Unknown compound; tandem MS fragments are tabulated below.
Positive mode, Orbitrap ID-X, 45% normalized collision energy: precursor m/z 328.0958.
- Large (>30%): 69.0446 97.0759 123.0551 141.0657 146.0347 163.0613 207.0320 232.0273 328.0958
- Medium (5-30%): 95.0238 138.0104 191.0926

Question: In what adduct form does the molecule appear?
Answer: [M+H]+
Question: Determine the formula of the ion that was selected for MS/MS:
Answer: C16H15ClN5O+
Question: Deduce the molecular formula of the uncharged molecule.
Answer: C16H14ClN5O
Question: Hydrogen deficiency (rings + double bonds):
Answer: 12
Question: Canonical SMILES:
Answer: C(C)n1ccc(C(=O)Nc2cnc(-c3cccc(Cl)c3)nc2)n1
